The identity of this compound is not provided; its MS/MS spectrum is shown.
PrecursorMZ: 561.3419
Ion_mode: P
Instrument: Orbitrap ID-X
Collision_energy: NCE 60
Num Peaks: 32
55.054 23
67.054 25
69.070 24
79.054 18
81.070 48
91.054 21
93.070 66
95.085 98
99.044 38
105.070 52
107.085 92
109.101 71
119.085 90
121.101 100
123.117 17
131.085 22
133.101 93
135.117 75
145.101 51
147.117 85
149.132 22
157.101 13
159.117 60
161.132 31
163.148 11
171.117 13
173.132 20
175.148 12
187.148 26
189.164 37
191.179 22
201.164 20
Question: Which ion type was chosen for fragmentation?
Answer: [M+H]+
Question: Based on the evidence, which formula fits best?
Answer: C32H48O8
Question: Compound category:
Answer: Prenol lipids / Triterpenoids
Question: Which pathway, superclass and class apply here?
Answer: Terpenoids > Triterpenoids > Dammarane and Protostane triterpenoids
Question: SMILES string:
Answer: CC(=O)OC1CC2C3(C)CCC(OC(=O)CC(=O)O)C(C)(C)C3CCC2(C)C2(C)CCC(C3(C)CCC(=O)O3)C12
Question: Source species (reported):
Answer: Betula pendula
